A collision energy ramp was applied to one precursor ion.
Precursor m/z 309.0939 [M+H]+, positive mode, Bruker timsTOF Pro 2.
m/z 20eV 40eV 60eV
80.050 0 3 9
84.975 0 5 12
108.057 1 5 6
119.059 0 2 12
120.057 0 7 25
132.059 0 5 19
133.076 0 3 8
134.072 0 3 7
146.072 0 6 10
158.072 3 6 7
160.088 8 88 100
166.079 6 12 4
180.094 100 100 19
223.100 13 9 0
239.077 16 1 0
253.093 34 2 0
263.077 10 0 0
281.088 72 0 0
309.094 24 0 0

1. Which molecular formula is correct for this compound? C12H13FN6OS
2. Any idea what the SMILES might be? O=C(NCC1CC(F)CN1c1cccnn1)c1cnns1
